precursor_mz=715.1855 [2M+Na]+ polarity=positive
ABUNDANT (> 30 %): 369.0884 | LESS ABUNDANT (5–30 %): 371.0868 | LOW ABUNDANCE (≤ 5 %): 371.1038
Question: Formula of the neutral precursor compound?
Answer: C17H18N2O4S
Question: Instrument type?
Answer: Bruker timsTOF Pro 2
Question: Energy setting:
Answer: 20 eV
Question: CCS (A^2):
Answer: 275.4
